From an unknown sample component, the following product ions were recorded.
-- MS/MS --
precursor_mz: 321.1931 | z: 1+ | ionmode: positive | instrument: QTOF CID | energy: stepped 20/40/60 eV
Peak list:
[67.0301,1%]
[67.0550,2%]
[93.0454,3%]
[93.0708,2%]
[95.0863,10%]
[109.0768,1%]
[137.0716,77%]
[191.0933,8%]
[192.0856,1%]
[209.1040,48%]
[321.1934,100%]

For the [M+H]+ case the neutral comes to 321.1931 - 1.0073 = 320.1858 Da.
There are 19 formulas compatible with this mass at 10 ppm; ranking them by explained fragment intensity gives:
C13H25FN4O4 -0.5 ppm, 100%
C16H24N4O3 +3.1 ppm, 99%
C9H24N10OS +0.9 ppm, 94%
C9H21FN10O2 +7.9 ppm, 68%
Tied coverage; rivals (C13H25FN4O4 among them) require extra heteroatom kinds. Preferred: C16H24N4O3, +3.1 ppm, RDBE 7.
Working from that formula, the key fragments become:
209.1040 C9H13N4O2+, loss of C7H12O
191.0933 C9H11N4O+, loss of C7H14O2
95.0863 C7H11+, loss of C9H14N4O3
Conclusion: 6-(morpholin-4-yl)-N-[(1s,4s)-4-(hydroxymethyl)cyclohexyl]pyrimidine-4-carboxamide, C16H24N4O3, O=C(NC1CCC(CO)CC1)c1cc(N2CCOCC2)ncn1.
No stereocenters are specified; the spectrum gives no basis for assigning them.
